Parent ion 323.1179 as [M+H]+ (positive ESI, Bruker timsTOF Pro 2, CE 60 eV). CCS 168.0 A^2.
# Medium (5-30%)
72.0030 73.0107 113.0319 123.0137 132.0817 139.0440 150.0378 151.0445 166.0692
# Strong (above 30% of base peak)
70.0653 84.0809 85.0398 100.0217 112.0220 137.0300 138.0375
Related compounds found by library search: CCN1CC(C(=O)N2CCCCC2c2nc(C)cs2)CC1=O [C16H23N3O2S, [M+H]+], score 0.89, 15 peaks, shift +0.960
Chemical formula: C14H18N4O3S
Formula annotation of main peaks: 112.0220 C5H6NS+, 100.0217 C4H6NS+, 84.0809 C5H10N+
Neutral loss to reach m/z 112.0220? C9H13N3O3
Structure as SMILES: Cc1csc(C2CCCCN2C(=O)CN2C(=O)CNC2=O)n1
